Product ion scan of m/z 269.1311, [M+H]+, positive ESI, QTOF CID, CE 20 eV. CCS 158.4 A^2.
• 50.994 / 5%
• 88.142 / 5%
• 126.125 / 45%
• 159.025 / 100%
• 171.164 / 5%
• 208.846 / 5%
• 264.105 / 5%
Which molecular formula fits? C13H20N2O2S. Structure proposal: CCC1CCCCC1NS(=O)(=O)c1cccnc1.
